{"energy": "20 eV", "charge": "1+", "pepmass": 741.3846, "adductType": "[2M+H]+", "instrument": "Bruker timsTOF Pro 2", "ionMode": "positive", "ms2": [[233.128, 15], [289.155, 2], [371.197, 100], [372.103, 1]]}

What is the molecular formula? C21H26N2O4. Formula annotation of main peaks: 371.197 C21H27N2O4+; 233.128 C13H17N2O2+. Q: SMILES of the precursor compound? COCC(NC(=O)C1CCN(C(=O)c2ccccc2)CC1)c1ccc(C)o1.
